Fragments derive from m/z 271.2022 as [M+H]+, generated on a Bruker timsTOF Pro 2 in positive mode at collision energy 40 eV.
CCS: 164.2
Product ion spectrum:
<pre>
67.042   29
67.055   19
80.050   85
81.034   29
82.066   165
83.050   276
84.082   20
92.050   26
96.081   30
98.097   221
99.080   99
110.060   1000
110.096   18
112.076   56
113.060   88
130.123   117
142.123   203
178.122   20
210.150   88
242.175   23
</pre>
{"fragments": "142.123 C8H16NO+, 110.060 C6H8NO+, 98.097 C6H12N+, 83.050 C5H7O+, 82.066 C5H8N+", "formula": "C14H26N2O3", "smiles": "COCC1(C(=O)N2CCC(C)C(OC)C2)CCNC1"}
